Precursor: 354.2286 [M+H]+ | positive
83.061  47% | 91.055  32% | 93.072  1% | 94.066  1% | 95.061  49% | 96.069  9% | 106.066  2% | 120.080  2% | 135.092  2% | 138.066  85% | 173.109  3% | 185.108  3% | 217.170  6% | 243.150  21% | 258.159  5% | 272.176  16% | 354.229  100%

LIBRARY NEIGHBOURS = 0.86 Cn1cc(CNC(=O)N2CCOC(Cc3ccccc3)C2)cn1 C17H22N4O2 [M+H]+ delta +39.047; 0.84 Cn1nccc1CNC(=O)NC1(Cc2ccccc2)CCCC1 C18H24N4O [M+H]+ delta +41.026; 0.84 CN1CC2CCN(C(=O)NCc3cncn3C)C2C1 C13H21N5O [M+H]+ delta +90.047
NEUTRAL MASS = 353.2216
FORMULA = C20H27N5O
FRAGMENTS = 138.066 C6H8N3O+; 95.061 C5H7N2+; 83.061 C4H7N2+
SMILES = Cn1cncc1CNC(=O)N1CCC2(CCN(Cc3ccccc3)C2)C1
INSTRUMENT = Bruker timsTOF Pro 2
COLLISION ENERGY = 20/40/60 eV combined
CCS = 252.2
